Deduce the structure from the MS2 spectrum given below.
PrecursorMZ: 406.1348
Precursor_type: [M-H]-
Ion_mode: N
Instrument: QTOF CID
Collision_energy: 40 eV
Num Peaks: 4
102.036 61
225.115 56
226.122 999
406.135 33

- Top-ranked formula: C21H21N5O2S
- Top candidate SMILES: N#Cc1ccc(CS(=O)(=O)Nc2cccc(-c3nnc4n3CCCCC4)c2)cc1
